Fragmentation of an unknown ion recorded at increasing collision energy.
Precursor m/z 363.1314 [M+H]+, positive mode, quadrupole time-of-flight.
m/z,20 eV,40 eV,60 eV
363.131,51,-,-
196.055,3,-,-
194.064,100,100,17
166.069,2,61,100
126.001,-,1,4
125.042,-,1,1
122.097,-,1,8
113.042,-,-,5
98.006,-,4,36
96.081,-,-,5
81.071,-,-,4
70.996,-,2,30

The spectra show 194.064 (C10H12NOS+) as the strongest signal at low energy, with 166.069 (C9H12NS+) taking its place at high energy.
{"formula": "C17H22N4OS2", "smiles": "Cc1nc(C2CCCC2)sc1C(=O)N1CCN(c2nccs2)CC1"}
